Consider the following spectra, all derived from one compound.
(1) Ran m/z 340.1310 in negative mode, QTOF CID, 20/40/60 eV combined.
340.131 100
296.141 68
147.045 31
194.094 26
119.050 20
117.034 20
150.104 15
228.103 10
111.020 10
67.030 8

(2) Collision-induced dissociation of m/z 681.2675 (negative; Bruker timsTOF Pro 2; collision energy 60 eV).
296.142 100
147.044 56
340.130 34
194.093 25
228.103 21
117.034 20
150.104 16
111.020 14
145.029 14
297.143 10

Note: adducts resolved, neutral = 341.1383 from 340.1310 as [M-H]-; 341.1374 from 681.2675 as [2M-H]-.
Top-ranked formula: C18H19N3O4
Assign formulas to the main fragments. from the [2M-H]- precursor, 340.130 C18H18N3O4-; 296.142 C17H18N3O2-; 228.103 C14H14NO2-; 194.093 C9H12N3O2-; 147.044 C9H7O2-
Propose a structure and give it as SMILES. O=C(O)c1cnn(C2CCN(C(=O)C3COc4ccccc43)CC2)c1
